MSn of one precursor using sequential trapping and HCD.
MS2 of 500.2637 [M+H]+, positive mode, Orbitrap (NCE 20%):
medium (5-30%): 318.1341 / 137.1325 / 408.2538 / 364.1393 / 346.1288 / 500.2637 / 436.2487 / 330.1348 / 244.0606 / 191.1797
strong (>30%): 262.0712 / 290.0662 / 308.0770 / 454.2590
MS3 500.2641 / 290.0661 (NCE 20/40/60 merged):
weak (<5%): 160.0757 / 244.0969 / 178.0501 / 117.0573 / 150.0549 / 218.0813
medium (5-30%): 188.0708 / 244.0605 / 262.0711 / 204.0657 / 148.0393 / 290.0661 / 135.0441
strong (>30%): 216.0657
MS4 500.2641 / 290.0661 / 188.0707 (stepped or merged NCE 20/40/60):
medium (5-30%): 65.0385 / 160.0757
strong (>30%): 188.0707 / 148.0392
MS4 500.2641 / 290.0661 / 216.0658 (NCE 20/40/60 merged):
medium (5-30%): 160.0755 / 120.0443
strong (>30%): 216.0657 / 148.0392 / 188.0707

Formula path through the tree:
C28H38NO7+, minus C14H26O gives C14H12NO6+, minus C3H2O4 gives C11H10NO2+
C28H38NO7+, minus C14H26O gives C14H12NO6+, minus C2H2O3 gives C12H10NO3+
Question: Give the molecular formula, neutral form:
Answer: C28H37NO7
Question: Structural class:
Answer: Carboxylic acids and derivatives / Amino acids, peptides, and analogues
Question: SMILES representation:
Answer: CC(C)=CCCC(C)=CCCC(C)=CCc1c(O)cc2c(c1O)CN(C(CCC(=O)O)C(=O)O)C2=O
